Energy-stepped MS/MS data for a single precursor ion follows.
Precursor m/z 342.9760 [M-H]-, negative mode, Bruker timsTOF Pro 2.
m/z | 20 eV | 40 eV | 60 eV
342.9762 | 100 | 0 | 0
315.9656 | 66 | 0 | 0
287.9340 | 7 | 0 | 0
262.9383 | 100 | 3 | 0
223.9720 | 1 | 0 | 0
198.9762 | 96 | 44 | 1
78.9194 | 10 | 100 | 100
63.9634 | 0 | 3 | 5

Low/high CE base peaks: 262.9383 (C8H8BrO3S-) / 78.9194 (Br-).
FRAGMENTS	315.9656 C11H11BrNO3S-, 262.9383 C8H8BrO3S-, 198.9762 C8H8BrO-, 78.9194 Br-
FORMULA	C12H13BrN2O3S
SMILES	COc1ccc(Br)c(CS(=O)(=O)NC2(C#N)CC2)c1
